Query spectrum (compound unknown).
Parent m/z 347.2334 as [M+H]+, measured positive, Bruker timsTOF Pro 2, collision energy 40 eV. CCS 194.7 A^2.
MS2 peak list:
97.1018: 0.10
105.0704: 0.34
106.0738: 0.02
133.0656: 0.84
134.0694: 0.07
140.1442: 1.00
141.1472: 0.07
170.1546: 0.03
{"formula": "C20H30N2O3", "smiles": "CC(NCC1CCCCC1)C(O)C(=O)NC1CCOc2ccccc21"}
